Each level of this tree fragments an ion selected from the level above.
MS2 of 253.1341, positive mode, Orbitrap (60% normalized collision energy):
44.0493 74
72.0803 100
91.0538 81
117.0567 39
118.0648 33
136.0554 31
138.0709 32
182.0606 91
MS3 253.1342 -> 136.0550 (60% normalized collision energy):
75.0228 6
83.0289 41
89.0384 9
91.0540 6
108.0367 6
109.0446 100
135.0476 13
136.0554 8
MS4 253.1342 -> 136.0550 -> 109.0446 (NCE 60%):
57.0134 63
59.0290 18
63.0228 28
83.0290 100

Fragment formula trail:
C13H18FN2O2+ -(C5H11NO2)-> C8H7FN+ -(CHN)-> C7H6F+
Precursor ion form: [M+H]+. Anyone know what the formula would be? C13H17FN2O2. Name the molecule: 4-(4-ethylpiperazin-1-yl)-3-fluorobenzoic acid. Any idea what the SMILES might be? C1CN(c2ccc(C(=O)O)cc2F)CCN1CC.
